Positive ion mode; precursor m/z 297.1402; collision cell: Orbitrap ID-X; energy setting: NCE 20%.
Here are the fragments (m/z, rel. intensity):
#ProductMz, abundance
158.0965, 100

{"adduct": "[M+H]+", "neutral_mass": "296.1325", "precursor_ion": "C18H18FN2O+", "fragments": "158.0965 C11H12N+", "formula": "C18H17FN2O", "rdbe": "11", "class": "Organoheterocyclic compounds > Indoles and derivatives > Indoles", "groups": "amide, benzene ring, indole, aryl fluoride", "smiles": "c1cccc2c(CCNC(=O)c3ccccc3F)c(C)[nH]c12"}
